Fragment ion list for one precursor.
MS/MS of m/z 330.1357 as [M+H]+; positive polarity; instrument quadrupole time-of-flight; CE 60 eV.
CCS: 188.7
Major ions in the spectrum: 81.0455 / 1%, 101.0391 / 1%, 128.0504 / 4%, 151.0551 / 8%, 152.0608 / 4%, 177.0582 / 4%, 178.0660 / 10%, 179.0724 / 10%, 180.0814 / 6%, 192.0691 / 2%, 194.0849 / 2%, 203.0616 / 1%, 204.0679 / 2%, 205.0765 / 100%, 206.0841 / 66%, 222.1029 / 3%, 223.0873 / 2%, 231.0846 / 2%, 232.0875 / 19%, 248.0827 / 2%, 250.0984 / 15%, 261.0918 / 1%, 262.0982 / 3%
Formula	C19H15N5O
Smiles	c1cnccc1-c1cc(C(=O)NCc2cc[nH]n2)c2ccccc2n1
